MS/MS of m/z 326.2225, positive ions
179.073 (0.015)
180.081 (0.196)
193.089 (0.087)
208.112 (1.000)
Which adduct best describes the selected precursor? [M+H]+
Theoretical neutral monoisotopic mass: 325.2154
Candidate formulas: C20H27N3O (-0.6 ppm), C10H25F2N9O (+0.6 ppm), C12H29ClFN7 (-1.5 ppm), C17H28FN3O2 (-4.1 ppm), C13H24FN9 (+4.2 ppm); 7 CHNOPSFCl formulas within 5 ppm
Determine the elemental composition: C20H27N3O
Structure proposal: CCn1c2ccccc2c2cc(CNCCNCC(C)O)ccc21
Instrument: Orbitrap ID-X
CE: 60% (normalized)
